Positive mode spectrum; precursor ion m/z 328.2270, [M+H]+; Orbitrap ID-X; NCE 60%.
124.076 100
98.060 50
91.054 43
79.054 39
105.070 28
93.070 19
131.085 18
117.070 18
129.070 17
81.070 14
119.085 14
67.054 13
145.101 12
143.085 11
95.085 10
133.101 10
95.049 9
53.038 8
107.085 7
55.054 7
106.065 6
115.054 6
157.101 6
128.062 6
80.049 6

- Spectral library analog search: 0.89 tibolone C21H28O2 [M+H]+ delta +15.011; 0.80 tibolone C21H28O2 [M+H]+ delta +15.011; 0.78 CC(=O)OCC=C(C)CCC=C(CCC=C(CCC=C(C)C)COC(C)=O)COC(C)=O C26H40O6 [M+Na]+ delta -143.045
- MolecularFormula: C21H29NO2
- Chemotaxonomic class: Lipids and lipid-like molecules > Steroids and steroid derivatives > Estrane steroids
- Library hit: Norelgestromin
- What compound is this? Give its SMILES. C#CC1(O)CCC2C3CCC4=CC(=NO)CCC4C3CCC21CC
